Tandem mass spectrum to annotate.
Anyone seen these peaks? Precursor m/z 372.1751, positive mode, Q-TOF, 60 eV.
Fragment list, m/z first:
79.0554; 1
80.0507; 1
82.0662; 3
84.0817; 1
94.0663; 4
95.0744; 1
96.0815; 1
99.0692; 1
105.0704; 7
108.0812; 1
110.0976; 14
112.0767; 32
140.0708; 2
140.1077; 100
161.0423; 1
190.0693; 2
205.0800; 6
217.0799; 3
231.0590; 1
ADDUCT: [M+H]+
FORMULA: C20H25N3O2S
SMILES: Cc1cccc(Cc2cnc(NC(=O)CN3CCOC4(CCC4)C3)s2)c1
NAME: N-{5-[(3-methylphenyl)methyl]-1,3-thiazol-2-yl}-2-{5-oxa-8-azaspiro[3.5]nonan-8-yl}acetamide
